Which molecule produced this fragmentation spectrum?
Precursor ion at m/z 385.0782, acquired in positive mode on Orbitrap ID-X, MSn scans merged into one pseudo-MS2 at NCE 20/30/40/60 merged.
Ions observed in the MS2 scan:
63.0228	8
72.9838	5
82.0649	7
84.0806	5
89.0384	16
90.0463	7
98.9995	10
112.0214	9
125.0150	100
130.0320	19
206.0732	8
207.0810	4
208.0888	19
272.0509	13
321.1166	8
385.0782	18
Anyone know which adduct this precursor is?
[M+H]+
Anyone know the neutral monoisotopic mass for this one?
384.0711
Assign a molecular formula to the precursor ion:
C17H19ClFN2O3S+
What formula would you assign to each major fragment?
130.0320 C5H8NOS+, 125.0150 C7H6Cl+, 89.0384 C7H5+
m/z 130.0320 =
C5H8NOS+
What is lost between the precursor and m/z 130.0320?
C12H11ClFNO2
Key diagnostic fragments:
125.0150 = chlorobenzyl
Give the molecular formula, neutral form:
C17H18ClFN2O3S
From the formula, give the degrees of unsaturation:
9
functional_groups:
sulfonamide, benzene ring, pyridine, pyrrolidine, aryl fluoride, aryl chloride
Q: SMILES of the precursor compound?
O=S(=O)(Cc1cccc(Cl)c1)N1CCC(COc2ccc(F)cn2)C1
